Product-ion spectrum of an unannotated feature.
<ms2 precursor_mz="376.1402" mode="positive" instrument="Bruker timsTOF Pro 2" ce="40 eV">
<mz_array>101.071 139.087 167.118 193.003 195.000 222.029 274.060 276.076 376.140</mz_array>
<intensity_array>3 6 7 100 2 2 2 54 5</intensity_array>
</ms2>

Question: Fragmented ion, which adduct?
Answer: [M+H]+
Question: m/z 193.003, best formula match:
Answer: C8H5ClF3+
Question: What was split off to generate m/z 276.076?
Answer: C4H8N2O
Question: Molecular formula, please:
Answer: C17H21ClF3N3O
Question: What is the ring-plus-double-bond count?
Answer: 7
Question: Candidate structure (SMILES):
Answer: O=C1NCCCN1C1CCN(Cc2ccc(Cl)c(C(F)(F)F)c2)CC1
